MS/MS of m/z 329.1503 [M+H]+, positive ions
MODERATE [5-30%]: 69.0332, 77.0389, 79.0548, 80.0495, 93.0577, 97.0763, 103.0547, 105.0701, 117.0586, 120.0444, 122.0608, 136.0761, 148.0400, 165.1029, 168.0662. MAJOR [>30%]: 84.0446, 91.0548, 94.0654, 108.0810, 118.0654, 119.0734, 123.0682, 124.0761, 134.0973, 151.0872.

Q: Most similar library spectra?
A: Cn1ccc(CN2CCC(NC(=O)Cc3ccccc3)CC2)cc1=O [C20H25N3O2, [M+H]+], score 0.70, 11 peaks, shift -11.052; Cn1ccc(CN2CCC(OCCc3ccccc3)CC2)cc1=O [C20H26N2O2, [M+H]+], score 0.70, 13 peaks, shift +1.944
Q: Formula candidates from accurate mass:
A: C18H20N2O4 (+2.2 ppm), C14H27F2O2PS (-2.2 ppm), C9H19F3N8S (+7.5 ppm), C15H24N2O4S (-8.1 ppm); 50 CHNOPSFCl formulas within 10 ppm
Q: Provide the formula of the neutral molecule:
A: C18H20N2O4
Q: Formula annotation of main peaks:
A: 151.0872 C8H11N2O+, 134.0973 C9H12N+, 124.0761 C7H10NO+, 123.0682 C7H9NO+, 119.0734 C8H9N+, 108.0810 C7H10N+, 94.0654 C6H8N+, 91.0548 C7H7+
Q: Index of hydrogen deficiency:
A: 10
Q: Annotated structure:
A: Cc1nc(C2CC2)oc1C(=O)N(C)C(Cc1ccccc1)C(=O)O
Q: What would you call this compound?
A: 2-[1-(2-cyclopropyl-4-methyl-1,3-oxazol-5-yl)-N-methylformamido]-3-phenylpropanoic acid
Q: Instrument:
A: Bruker timsTOF Pro 2
Q: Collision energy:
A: 60 eV
Q: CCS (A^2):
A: 176.6
